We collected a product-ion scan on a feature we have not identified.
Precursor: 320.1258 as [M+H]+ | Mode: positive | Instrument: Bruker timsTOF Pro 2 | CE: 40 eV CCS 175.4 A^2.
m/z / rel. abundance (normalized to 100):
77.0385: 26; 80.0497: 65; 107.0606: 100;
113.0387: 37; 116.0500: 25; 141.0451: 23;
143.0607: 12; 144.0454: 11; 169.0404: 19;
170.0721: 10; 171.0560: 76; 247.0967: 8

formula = C16H13N7O
smiles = c1nc(C)cnc1Cn1nnc2c(cnn2-c2ccccc2)c1=O
